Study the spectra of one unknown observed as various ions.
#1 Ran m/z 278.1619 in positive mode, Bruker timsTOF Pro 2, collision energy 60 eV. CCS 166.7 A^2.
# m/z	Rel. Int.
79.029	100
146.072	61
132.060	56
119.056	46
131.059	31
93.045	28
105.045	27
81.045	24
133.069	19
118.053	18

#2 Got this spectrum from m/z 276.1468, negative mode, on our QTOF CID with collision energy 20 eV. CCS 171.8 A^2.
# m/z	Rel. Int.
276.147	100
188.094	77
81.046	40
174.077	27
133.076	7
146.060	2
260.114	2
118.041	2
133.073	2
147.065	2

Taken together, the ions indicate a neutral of 277.1546 from 278.1619 as [M+H]+; 277.1541 from 276.1468 as [M-H]-.
Formula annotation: C13H19N5O2. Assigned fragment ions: from the [M+H]+ precursor, 146.072 C8H8N3+; 93.045 C5H5N2+; 81.045 C4H5N2+; 79.029 C4H3N2+. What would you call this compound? 1-methoxy-2-methyl-3-{[6-(3-methyl-1H-pyrazol-1-yl)pyridazin-3-yl]amino}propan-2-ol. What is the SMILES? n1c(C)ccn1-c1ccc(NCC(C)(O)COC)nn1.
